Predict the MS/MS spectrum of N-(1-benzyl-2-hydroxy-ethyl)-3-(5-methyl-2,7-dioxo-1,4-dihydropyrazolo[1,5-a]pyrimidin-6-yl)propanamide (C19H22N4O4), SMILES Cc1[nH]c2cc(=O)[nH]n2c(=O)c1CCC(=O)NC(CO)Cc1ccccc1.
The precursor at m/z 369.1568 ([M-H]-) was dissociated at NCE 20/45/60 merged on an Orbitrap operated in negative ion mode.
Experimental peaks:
41.9979 22 CNO-
58.0291 37 C2H4NO-
109.0398 8
122.0476 2
135.0553 2
149.0582 6
149.0711 5
163.0501 4 C8H7N2O2-
164.0452 39 C7H6N3O2-
174.0660 2 C9H8N3O-
176.0451 21 C8H6N3O2-
177.0529 5 C8H7N3O2-
190.0607 6 C9H8N3O2-
218.0554 7 C10H8N3O3-
235.0818 3 C10H11N4O3-
261.0974 6 C12H13N4O3-
369.1549 100 C19H21N4O4-
